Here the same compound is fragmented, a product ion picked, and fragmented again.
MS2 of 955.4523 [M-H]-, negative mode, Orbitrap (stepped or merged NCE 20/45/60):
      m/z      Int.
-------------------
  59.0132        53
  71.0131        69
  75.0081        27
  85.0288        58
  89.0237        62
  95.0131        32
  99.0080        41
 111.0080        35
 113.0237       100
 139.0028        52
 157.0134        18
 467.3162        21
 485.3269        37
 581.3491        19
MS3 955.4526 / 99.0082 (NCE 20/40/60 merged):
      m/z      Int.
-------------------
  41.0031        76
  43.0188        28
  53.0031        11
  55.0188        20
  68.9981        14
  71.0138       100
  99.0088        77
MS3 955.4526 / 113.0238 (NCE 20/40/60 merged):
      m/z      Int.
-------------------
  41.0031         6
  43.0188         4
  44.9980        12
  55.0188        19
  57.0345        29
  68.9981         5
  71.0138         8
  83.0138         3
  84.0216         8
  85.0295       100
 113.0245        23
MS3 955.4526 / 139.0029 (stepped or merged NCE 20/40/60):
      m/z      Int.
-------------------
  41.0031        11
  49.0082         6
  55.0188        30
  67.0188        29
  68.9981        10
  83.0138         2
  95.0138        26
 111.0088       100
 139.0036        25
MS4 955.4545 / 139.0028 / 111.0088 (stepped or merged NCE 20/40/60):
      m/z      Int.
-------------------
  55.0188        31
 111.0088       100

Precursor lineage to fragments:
C47H71O20-, minus C43H68O17 gives C4H3O3-
C47H71O20-, minus C42H66O17 gives C5H5O3-
Formula	C47H72O20
Name	Celosin H
Smiles	CC1(C)CCC2(C(=O)OC3OC(CO)C(O)C(O)C3O)CCC3(C)C(=CCC4C5(C)CC(O)C(OC6OC(C(=O)O)C(O)C(OC7OCC(O)C(O)C7O)C6O)C(C)(C=O)C5CCC43C)C2C1
